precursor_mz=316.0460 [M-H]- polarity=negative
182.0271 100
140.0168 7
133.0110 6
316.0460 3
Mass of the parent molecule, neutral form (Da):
317.0544
Best-fit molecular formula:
C16H15NO2S2
Exercise: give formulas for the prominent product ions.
182.0271 C8H8NO2S-; 140.0168 C6H6NOS-; 133.0110 C8H5S-
Elucidated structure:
CC(O)(CNC(=O)c1ccsc1)c1cc2ccccc2s1
Instrument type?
Orbitrap ID-X
Which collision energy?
NCE 15%
